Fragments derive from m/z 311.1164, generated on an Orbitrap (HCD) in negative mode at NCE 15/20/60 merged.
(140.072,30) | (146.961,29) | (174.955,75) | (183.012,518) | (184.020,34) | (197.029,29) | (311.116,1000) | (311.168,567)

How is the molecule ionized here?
[M+Cl]-
Give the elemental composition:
C15H20N2O3
Proposed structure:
O=C(NCCC1(O)CCC1)Nc1cccc2c1CCO2
